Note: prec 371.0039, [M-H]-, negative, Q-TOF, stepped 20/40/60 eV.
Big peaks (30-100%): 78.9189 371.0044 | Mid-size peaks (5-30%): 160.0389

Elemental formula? C17H13BrN2O3. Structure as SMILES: Cc1ccc(NC(=O)c2ccc3c(c2)C(=O)N(C)C3=O)c(Br)c1.
